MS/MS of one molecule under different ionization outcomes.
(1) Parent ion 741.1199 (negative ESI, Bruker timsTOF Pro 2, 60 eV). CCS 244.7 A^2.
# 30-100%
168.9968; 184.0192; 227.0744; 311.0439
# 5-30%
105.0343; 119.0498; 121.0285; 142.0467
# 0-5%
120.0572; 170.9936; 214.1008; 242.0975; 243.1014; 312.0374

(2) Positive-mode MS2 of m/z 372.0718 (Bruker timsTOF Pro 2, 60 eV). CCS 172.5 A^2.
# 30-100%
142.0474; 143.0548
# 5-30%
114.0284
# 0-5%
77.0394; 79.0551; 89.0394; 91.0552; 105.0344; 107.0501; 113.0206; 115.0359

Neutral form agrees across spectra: 371.0636 from 741.1199 as [2M-H]-; 371.0645 from 372.0718 as [M+H]+.
- Which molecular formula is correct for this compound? C16H15F2NO5S
- Main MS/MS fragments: from the [2M-H]- precursor, 168.9968 C7H5O3S-, 142.0467 C7H6F2N-, 121.0285 C7H5O2-, 119.0498 C8H7O-, 105.0343 C7H5O-
- Report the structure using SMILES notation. COc1ccc(CC(=O)O)cc1S(=O)(=O)N(C)c1ccc(F)c(F)c1
